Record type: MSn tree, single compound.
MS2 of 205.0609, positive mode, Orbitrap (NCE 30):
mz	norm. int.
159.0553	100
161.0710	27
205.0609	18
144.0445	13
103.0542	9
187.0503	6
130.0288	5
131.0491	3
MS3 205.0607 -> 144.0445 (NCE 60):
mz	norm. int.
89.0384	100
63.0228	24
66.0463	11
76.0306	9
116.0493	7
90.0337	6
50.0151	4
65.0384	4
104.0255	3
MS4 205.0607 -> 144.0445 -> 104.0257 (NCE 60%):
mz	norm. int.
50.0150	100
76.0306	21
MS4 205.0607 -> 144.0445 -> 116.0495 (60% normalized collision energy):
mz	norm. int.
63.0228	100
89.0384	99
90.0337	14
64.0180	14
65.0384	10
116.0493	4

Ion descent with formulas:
C10H9N2O3+ -(CH3NO2)-> C9H6NO+ -(C2H2N)-> C7H4O+
C10H9N2O3+ -(CH3NO2)-> C9H6NO+ -(CO)-> C8H6N+
Precursor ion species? [M+H]+. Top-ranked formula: C10H8N2O3. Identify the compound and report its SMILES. O=C(O)Cc1n[nH]c(=O)c2ccccc12.
